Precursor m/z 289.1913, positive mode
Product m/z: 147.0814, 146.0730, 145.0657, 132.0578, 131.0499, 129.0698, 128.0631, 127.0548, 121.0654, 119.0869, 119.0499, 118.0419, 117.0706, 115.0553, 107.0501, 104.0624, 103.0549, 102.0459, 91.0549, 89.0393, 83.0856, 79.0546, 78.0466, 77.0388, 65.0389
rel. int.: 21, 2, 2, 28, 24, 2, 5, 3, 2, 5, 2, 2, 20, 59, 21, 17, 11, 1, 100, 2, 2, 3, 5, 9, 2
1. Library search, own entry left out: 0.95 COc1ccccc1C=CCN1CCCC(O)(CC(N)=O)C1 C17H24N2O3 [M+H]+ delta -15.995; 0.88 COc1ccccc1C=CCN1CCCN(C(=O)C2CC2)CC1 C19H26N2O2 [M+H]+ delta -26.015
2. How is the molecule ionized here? [M+H]+
3. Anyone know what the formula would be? C17H24N2O2
4. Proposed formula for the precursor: C17H25N2O2+
5. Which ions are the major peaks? 132.0578 C9H8O+, 115.0553 C9H7+, 91.0549 C7H7+
6. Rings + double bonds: 7
7. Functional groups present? methoxy; urea; benzene ring
8. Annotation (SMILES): COc1cccc2c1CCC2NC(=O)NC1CCCCC1
9. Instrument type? Bruker timsTOF Pro 2
10. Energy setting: 60 eV
11. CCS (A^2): 172.2
